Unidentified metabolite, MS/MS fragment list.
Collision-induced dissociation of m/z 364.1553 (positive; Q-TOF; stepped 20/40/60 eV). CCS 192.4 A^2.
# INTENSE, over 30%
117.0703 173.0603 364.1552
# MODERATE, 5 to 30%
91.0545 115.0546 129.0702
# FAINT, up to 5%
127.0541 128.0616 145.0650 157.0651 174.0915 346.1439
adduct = [M+H]+
formula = C22H21NO4
smiles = Cc1cc2cc(C(=O)N3CC(C(=O)O)C(c4ccccc4)C3)oc2cc1C
